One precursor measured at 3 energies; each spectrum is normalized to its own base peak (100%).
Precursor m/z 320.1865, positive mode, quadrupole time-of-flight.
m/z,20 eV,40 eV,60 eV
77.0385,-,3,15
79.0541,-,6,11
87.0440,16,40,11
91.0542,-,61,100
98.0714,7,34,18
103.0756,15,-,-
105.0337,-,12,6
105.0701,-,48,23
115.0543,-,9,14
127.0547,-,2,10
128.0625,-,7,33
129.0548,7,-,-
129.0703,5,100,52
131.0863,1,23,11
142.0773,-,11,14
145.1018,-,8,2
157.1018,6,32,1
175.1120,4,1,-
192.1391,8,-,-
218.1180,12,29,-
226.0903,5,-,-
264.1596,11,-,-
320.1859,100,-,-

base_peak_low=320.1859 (C18H26NO4+); base_peak_high=91.0542 (C7H7+)
Ion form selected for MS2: [M+H]+
Top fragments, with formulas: 264.1596 C15H22NO3+, 218.1180 C13H16NO2+, 157.1018 C12H13+, 142.0773 C11H10+, 131.0863 C10H11+, 129.0703 C10H9+, 128.0625 C10H8+, 115.0543 C9H7+
Empirical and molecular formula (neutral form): C18H25NO4
In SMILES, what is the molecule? O=C(CC1OCCCO1)NCC1(c2ccccc2)CCOCC1
